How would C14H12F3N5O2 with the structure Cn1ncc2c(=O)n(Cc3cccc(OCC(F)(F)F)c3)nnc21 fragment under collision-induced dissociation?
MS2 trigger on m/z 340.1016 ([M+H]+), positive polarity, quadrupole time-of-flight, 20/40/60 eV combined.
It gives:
#m/e,int
78.0475,42
91.0554,75
107.0497,34
189.0533,1000
340.1025,166
